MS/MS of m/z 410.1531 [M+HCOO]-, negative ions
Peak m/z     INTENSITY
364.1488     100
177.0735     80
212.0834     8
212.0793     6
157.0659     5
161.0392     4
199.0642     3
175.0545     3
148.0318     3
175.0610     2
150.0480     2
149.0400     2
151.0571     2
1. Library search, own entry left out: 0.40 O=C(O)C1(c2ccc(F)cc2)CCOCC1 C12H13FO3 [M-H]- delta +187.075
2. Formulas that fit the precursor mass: C21H20FN3O2 (+2.6 ppm), C18H24ClF4N (+4.3 ppm), C11H26F2N3O6P (+5.9 ppm), C17H29Cl2NO3 (+6.7 ppm), C11H24ClN9OS (+9.8 ppm); 71 CHNOPSFCl formulas within 10 ppm
3. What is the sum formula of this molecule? C21H20FN3O2
4. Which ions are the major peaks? 364.1488 C21H19FN3O2-; 212.0834 C12H10N3O-; 177.0735 C11H10FO-
5. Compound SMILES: Cn1c(CNC(=O)C2CC23CCOc2ccc(F)cc23)nc2ccccc21
6. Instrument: Bruker timsTOF Pro 2
7. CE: 20/40/60 eV combined
8. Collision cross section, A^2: 197.5
